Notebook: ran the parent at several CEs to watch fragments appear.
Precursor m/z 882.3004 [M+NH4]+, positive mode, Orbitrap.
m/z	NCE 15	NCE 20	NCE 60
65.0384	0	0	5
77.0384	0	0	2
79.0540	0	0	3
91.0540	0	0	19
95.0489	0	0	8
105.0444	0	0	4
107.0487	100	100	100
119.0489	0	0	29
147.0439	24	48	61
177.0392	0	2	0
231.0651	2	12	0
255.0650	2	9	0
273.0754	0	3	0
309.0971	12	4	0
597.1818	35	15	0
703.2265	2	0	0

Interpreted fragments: 597.1818 C27H33O15+, 231.0651 C13H11O4+, 147.0439 C9H7O2+, 119.0489 C8H7O+, 107.0487 C7H7O+, 91.0540 C7H7+. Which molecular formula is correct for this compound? C40H48O21. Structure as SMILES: CC(C)CC1(C(=O)OCc2ccc(OC3OC(CO)C(O)C(O)C3O)cc2)CC(=O)OC(C(=O)O)CC(=O)OCC2OC(O1)C(OC(=O)C=Cc1ccc(O)cc1)C(O)C2O.
